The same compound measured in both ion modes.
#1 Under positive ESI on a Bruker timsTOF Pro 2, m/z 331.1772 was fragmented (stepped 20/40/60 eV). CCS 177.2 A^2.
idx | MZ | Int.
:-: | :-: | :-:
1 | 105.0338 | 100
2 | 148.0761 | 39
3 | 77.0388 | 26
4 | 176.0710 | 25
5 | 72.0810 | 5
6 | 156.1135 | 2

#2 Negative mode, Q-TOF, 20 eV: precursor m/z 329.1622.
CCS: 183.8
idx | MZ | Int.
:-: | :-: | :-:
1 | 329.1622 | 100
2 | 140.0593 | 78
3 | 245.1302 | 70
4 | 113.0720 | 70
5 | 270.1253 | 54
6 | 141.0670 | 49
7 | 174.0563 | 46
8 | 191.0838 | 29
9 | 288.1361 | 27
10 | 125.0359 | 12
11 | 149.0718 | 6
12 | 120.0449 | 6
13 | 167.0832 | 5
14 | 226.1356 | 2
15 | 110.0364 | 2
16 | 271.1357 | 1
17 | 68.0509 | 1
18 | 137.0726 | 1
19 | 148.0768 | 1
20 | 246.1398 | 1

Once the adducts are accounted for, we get 330.1699 from 331.1772 as [M+H]+; 330.1695 from 329.1622 as [M-H]-.
Q: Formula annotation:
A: C17H22N4O3
Q: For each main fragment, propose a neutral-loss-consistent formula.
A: from the [M+H]+ precursor, 176.0710 C10H10NO2+, 148.0761 C9H10NO+, 105.0338 C7H5O+, 77.0388 C6H5+, 72.0810 C4H10N+
Q: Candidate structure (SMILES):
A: Cc1noc(C(NC(=O)C(C)NC(=O)c2ccccc2)C(C)C)n1
Q: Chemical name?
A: N-[2-methyl-1-(3-methyl-1,2,4-oxadiazol-5-yl)propyl]-2-(phenylformamido)propanamide
